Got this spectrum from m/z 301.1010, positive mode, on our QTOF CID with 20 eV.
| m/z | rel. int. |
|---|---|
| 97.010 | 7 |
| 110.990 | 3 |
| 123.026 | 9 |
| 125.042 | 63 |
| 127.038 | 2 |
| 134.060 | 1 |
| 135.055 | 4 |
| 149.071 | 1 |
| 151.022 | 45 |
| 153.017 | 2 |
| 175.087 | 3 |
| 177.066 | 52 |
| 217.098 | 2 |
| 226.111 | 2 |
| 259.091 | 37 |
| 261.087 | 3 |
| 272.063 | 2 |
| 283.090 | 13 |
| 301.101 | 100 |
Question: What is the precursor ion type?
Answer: [M+H]+
Question: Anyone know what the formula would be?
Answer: C16H16N2O2S
Question: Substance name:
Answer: 3-cyclopropyl-N-(3-acetamidophenyl)thiophene-2-carboxamide
Question: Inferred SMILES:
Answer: CC(=O)Nc1cccc(NC(=O)c2sccc2C2CC2)c1
